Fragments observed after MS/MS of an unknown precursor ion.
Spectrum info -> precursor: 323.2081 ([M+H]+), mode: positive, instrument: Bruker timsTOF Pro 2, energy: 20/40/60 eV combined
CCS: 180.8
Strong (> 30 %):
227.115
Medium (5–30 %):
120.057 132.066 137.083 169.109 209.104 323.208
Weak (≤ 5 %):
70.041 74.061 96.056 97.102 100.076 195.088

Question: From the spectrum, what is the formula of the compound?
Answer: C16H26N4O3
Question: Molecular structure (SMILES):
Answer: COC1CC(c2ncn[nH]2)N(C(=O)COC2CCC(C)CC2)C1
